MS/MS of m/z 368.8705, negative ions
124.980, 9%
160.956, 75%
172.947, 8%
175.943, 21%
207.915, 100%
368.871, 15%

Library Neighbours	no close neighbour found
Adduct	[M-H]-
Formula	C12H6Cl4O3S
Fragments	207.915 C6H2Cl2O2S-, 160.956 C6H3Cl2O-, 124.980 C6H2ClO-
Smiles	[O-][S+](c1cc(Cl)cc(Cl)c1O)c1cc(Cl)cc(Cl)c1O
Name	Bithionoloxide
Instrument	Orbitrap ID-X
Collision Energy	stepped or merged NCE 20/30/60
